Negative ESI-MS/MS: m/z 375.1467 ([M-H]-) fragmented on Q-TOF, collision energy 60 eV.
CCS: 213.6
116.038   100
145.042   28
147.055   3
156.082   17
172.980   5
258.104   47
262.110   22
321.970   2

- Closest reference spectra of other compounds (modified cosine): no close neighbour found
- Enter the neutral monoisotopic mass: 376.1535
- Which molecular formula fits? C21H20N4O3
- What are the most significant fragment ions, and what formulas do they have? 258.104 C17H12N3-; 145.042 C8H5N2O-; 116.038 C7H4N2-
- The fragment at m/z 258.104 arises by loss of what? C4H7NO3
- Give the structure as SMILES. C(C1COCC(=O)N1)C1CN(C(=O)c2ccc3[nH]ncc3c2)c2ccccc21
- Proposed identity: 5-{[1-(1H-indazole-5-carbonyl)-2,3-dihydro-1H-indol-3-yl]methyl}morpholin-3-one
